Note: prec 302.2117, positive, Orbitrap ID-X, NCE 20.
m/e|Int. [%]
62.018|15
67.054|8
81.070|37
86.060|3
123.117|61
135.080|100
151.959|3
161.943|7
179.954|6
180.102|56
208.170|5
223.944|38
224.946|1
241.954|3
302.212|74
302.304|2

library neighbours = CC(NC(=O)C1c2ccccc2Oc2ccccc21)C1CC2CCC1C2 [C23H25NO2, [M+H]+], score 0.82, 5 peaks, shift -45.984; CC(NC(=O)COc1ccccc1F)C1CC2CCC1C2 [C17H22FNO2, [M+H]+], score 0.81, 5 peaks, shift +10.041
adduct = [M+H]+
neutral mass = 301.2042
formula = C19H27NO2
fragments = 180.102 C10H14NO2+; 135.080 C9H11O+; 123.117 C9H15+; 81.070 C6H9+; 67.054 C5H7+
smiles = c1ccccc1OC(CC)C(=O)NC(C)C1CC2CCC1C2
